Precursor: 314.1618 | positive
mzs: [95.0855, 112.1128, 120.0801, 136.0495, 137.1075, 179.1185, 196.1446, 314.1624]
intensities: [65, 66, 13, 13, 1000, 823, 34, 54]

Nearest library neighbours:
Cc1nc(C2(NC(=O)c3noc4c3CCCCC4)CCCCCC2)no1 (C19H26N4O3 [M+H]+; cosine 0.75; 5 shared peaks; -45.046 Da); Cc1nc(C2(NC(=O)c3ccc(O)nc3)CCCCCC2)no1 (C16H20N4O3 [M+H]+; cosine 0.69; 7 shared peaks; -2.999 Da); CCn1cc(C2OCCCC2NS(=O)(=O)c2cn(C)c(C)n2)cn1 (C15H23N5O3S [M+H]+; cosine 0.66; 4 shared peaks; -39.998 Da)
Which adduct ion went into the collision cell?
[M+H]+
Neutral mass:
313.1539
Q: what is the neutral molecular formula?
C16H19N5O2
Name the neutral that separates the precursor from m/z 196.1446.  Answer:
C6H2N2O
SMILES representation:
Cc1nc(C2(NC(=O)c3cc(C#N)c[nH]3)CCCCCC2)no1
Instrument:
Bruker timsTOF Pro 2
Energy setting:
20 eV
Collision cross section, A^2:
179.0
